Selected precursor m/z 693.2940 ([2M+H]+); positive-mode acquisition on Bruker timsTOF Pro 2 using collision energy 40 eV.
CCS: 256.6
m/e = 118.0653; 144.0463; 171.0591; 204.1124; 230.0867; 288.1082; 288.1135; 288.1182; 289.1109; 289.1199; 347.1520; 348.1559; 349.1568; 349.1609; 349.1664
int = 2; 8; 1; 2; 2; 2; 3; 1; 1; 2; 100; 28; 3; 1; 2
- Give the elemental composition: C20H18N4O2
- Which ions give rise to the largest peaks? 347.1520 C20H19N4O2+, 144.0463 C9H6NO+
- Which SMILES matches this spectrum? CNC(=O)Cn1ccc2ccc(NC(=O)c3ccc4cc[nH]c4c3)cc21
